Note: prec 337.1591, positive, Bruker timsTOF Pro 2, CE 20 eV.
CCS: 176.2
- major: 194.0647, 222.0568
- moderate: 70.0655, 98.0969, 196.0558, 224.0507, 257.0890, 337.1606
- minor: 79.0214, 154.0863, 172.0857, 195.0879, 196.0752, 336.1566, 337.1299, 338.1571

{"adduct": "[M+H]+", "formula": "C17H24N2O3S", "smiles": "O=C(NC1CCCCC1O)C1CCCN1C(=O)Cc1cccs1"}
